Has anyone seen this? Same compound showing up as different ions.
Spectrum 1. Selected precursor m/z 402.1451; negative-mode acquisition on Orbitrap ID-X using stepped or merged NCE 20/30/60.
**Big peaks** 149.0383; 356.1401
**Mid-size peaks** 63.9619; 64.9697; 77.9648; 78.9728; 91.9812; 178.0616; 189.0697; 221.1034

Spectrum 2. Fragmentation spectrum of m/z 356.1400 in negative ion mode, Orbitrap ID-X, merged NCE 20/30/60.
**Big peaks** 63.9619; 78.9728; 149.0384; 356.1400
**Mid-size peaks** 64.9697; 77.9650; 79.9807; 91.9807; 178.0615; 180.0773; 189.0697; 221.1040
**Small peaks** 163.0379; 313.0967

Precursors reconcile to 357.1469 from 402.1451 as [M+HCOO]-, 357.1473 from 356.1400 as [M-H]-.
{"formula": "C14H23N5O4S", "fragments": "from the [M-H]- precursor, 221.1040 C10H13N4O2-; 149.0384 C4H9N2O2S-; 78.9728 HNO2S-; 64.9697 HO2S-; 63.9619 O2S-", "smiles": "Cn1c(N2CCC(NS(=O)(=O)N3CCCC3)C2)cc(=O)n(C)c1=O"}
